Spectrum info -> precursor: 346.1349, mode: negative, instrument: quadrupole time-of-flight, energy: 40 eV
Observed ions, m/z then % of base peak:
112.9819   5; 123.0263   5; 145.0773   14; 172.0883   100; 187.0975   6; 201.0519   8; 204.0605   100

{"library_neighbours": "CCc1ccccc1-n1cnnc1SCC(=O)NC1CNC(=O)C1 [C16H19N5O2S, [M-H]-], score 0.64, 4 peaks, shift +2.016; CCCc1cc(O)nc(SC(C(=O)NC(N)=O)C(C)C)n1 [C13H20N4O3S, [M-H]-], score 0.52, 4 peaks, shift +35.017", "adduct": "[M-H]-", "candidate_formulas": "C16H21N5O2S (+1.7 ppm), C12H27ClFN3O3S (-6.9 ppm), C15H26Cl2F3N (+7.9 ppm), C13H25N5O2S2 (-8.0 ppm), C13H22F5N3S (-9.5 ppm); 64 CHNOPSFCl formulas within 10 ppm", "formula": "C16H21N5O2S", "smiles": "CCCNC(=O)NC(=O)CSc1nncn1-c1ccc(C)cc1C"}
